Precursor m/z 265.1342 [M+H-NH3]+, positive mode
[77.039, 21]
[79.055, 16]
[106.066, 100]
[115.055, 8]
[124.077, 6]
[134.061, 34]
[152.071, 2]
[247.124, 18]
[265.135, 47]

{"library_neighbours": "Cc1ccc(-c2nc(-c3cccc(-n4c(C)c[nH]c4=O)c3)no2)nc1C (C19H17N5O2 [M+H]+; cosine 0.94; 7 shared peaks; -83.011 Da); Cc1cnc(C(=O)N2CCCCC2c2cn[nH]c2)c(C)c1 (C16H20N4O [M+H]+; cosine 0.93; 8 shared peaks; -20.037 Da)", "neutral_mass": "281.1528", "formula": "C17H19N3O", "fragments": "134.061 C8H8NO+; 106.066 C7H8N+; 77.039 C6H5+", "smiles": "c1(C)cnc(C(=O)NC2Cc3ccccc3C2N)c(C)c1", "instrument": "Bruker timsTOF Pro 2", "collision_energy": "20/40/60 eV combined"}
